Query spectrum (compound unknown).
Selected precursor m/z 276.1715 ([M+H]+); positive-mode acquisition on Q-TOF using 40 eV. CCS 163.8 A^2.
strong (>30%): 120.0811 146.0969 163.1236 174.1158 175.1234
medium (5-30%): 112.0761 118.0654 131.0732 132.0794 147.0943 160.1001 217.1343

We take [M+H]+, so the intact neutral weighs 276.1715 - 1.0073 = 275.1642 Da.
With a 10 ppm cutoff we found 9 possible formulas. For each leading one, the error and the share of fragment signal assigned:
C8H21N9S +0.6 ppm, 15%
C12H22FN3O3 -1.1 ppm, 8%
C15H21N3O2 +3.1 ppm, 92%
C10H22ClN7 +6.2 ppm, 8%
C8H18FN9O +8.7 ppm, 87%
Preferred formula C15H21N3O2 -- +3.1 ppm, RDBE 7, strongest fragment support.
Assigned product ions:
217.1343 C13H17N2O+, loss of C2H5NO
175.1234 C11H15N2+, loss of C4H7NO2
174.1158 C11H14N2+, loss of C4H8NO2
163.1236 C10H15N2+, loss of C5H7NO2
146.0969 C10H12N+, loss of C5H10N2O2
132.0794 C9H10N+, loss of C6H12N2O2
120.0811 C8H10N+, loss of C7H12N2O2
118.0654 C8H8N+, loss of C7H14N2O2
112.0761 C6H10NO+, loss of C9H12N2O
Suggested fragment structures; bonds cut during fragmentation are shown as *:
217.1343 *Cc1ccccc1N1CCN(C(C)=O)CC1
175.1234 *Cc1ccccc1N1CCN(*)CC1
174.1158 *Cc1ccccc1N1CCN(*)CC1
163.1236 *c1ccccc1N1CCN(*)CC1
The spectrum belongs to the C15H21N3O2 compound c1(N2CCN(C(C)=O)CC2)ccccc1CNC(C)=O.
